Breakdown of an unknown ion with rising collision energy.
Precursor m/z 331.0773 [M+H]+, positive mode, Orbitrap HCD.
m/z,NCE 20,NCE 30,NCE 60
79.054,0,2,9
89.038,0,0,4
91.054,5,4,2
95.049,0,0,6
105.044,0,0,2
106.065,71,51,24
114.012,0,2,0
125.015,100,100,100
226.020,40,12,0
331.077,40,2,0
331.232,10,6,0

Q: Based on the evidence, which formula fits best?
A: C16H15ClN4S
Q: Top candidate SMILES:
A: Clc1ccccc1CSc1nncn1NCc1ccccc1
